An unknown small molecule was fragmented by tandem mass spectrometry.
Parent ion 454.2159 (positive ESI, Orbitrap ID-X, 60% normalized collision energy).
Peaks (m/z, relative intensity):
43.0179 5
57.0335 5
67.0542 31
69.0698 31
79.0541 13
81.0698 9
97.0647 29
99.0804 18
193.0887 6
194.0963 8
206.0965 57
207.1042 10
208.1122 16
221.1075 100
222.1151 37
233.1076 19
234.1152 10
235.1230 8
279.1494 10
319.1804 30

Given [M+H]+, one obtains M = 454.2159 - 1.0073 = 453.2086 Da.
Note: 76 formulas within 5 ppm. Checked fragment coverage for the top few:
C25H31N3O3S 0.0 ppm, 100%
C16H33FN7O3PS -0.2 ppm, 98%
C23H25F2N7O -0.5 ppm, 100%
C25H29ClFN5 -2.0 ppm, 87%
C19H32N7O2PS +2.3 ppm, 96%
Fragments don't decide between C25H31N3O3S and C23H25F2N7O here. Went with C25H31N3O3S (0.0 ppm, RDBE 12).
Assign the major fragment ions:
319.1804 C21H23N2O+, loss of C4H9NO2S
221.1075 C15H13N2+, loss of C10H19NO3S
206.0965 C15H12N+, loss of C10H20N2O3S
69.0698 C5H9+, loss of C20H23N3O3S
67.0542 C5H7+, loss of C20H25N3O3S
The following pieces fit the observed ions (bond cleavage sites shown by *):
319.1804 *Cc1cc(NCC2CCOCC2)c2[nH]c(-c3ccccc3)cc2c1
206.0965 *Cc1cc(*)c2[nH]c(-c3ccccc3)cc2c1
The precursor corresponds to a C25H31N3O3S species with structure O=S1(=O)CCN(Cc2cc(NCC3CCOCC3)c3[nH]c(-c4ccccc4)cc3c2)CC1.
